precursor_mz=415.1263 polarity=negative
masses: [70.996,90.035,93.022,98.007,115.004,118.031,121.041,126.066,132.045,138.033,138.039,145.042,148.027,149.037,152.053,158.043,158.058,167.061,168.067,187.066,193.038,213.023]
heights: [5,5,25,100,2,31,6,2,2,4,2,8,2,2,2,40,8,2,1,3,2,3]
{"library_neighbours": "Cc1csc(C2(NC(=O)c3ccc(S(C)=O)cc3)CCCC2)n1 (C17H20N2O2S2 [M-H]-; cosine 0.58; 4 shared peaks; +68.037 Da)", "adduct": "[M+HCOO]-", "candidate_formulas": "C13H21F3N4O3S (-1.5 ppm), C16H20F2N4O2S (+1.6 ppm), C13H21ClF6N2O (+9.3 ppm), C23H18N2O3 (-9.8 ppm); 113 CHNOPSFCl formulas within 10 ppm", "formula": "C16H20F2N4O2S", "fragments": "158.043 C7H6F2NO-, 121.041 C6H5N2O-, 98.007 C4H4NS-", "smiles": "CCC(NC(=O)NCc1ccnc(OCC(F)F)c1)c1nc(C)cs1", "instrument": "Bruker timsTOF Pro 2", "collision_energy": "60 eV", "ccs": "203.2"}
